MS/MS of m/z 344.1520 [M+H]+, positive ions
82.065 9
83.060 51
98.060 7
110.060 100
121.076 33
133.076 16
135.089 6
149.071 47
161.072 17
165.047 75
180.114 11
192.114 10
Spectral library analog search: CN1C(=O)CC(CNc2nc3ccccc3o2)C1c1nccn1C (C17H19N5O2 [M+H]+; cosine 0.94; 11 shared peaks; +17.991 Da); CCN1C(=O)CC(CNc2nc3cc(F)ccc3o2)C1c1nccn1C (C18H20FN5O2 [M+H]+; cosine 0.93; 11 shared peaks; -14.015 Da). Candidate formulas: C17H18FN5O2 (+0.8 ppm), C17H27ClNO2P (-6.0 ppm), C10H23FN5O5P (+7.7 ppm); 49 CHNOPSFCl formulas within 10 ppm. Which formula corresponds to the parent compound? C17H18FN5O2. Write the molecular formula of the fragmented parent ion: C17H19FN5O2+. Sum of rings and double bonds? 11. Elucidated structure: CN1C(=O)CC(CNc2nc3cc(F)ccc3o2)C1c1nccn1C. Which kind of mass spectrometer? Bruker timsTOF Pro 2. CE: 40 eV. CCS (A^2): 179.1.
